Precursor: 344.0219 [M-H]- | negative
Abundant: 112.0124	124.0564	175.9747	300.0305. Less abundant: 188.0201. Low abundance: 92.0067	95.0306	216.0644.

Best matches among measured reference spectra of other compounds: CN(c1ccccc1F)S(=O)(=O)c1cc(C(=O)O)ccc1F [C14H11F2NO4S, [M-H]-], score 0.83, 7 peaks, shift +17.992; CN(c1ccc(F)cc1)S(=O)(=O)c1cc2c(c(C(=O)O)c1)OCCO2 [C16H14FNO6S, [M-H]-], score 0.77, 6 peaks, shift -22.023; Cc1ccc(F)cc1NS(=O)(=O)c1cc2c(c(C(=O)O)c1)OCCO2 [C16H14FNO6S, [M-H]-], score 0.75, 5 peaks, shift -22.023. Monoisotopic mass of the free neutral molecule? 345.0283. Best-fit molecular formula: C14H10F3NO4S. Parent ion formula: C14H9F3NO4S-. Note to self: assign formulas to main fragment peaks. 300.0305 C13H9F3NO2S-, 124.0564 C7H7FN-, 112.0124 C6H2F2-. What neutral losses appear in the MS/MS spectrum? CO2 (carbon dioxide) to 300.0305. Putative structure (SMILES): CN(c1ccc(F)cc1)S(=O)(=O)c1cc(C(=O)O)c(F)cc1F. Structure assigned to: 2,4-difluoro-5-[(4-fluorophenyl)(methyl)sulfamoyl]benzoic acid. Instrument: Bruker timsTOF Pro 2. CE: stepped 20/40/60 eV. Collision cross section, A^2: 249.4.
